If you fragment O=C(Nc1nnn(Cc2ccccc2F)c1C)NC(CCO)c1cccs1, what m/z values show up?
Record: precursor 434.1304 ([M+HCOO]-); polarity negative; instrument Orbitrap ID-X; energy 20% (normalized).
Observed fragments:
S [over 30%] at m/z 182.028.
M [5 to 30%] at m/z 41.998, 44.998, 152.017.
W [up to 5%] at m/z 44.014, 388.125.
